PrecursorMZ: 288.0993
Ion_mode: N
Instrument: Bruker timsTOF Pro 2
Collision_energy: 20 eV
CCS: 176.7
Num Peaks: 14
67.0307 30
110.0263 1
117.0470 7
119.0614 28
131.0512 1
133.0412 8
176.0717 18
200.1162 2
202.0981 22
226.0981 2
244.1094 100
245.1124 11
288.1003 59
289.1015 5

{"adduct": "[M-H]-", "formula": "C14H15N3O4", "smiles": "O=C(O)c1cnn(C2CCCN(C(=O)c3ccco3)C2)c1"}
